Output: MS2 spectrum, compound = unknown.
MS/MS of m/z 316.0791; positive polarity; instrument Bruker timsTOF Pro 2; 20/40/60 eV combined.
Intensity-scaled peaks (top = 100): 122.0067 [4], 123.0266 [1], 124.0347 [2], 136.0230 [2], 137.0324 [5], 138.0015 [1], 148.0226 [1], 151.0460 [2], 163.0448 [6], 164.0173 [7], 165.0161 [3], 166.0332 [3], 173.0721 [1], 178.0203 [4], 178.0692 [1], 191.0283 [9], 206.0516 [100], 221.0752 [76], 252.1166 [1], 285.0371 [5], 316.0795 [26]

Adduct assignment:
[M+H]+
So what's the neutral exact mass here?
315.0711
What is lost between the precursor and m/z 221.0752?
CH5NO2S
Molecular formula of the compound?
C12H17N3O3S2
Inferred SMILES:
CNS(=O)(=O)Cc1nc2sc(C(C)(C)C)cc2c(=O)[nH]1
